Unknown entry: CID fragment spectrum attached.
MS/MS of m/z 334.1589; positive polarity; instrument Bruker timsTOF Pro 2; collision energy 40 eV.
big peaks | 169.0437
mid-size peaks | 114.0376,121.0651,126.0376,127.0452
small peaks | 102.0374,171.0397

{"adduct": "[M+H]+", "neutral_mass": "333.1511", "fragments": "169.0437 C7H9N2OS+, 127.0452 C6H9NS+, 126.0376 C6H8NS+, 121.0651 C8H9O+, 114.0376 C5H8NS+", "formula": "C17H23N3O2S", "rdbe": "8", "groups": "methoxy, urea, benzene ring, thiazole", "smiles": "COc1cccc(CC(C)NC(=O)NCc2sc(C)nc2C)c1", "name": "3-[(2,4-dimethyl-1,3-thiazol-5-yl)methyl]-1-[1-(3-methoxyphenyl)propan-2-yl]urea"}
